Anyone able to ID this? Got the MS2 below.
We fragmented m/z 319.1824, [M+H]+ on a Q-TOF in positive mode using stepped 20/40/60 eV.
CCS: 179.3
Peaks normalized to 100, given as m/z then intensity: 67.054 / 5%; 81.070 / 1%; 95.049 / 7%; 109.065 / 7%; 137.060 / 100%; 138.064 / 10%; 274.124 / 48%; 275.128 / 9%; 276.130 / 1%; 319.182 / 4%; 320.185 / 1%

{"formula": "C18H23FN2O2", "name": "N-[2-(dimethylamino)-2-(3-fluorophenyl)ethyl]-2,4,5-trimethylfuran-3-carboxamide", "smiles": "Cc1oc(C)c(C(=O)NCC(c2cccc(F)c2)N(C)C)c1C"}
